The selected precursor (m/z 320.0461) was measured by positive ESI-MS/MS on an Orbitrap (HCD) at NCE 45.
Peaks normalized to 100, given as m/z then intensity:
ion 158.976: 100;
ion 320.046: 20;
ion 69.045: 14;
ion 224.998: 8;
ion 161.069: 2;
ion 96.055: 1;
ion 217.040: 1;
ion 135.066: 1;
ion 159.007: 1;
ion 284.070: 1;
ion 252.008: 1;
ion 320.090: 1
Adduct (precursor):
[M+H]+
What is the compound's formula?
C14H11Cl2N5
What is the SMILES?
Clc1ccc(CNc2cc(-n3ccnc3)ncn2)c(Cl)c1
